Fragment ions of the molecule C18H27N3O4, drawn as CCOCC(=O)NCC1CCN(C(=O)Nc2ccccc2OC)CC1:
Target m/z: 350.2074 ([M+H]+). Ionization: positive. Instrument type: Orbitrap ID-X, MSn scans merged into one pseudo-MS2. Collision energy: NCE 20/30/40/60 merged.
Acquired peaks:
1) 350.2041 : 7
2) 227.1392 : 100 <C11H19N2O3+>
3) 201.1598 : 5 <C10H21N2O2+>
4) 116.0705 : 23 <C5H10NO2+>
5) 98.0962 : 13 <C6H12N+>
6) 81.0697 : 6 <C6H9+>
7) 59.0490 : 16 <C3H7O+>
8) 44.0494 : 29 <C2H6N+>
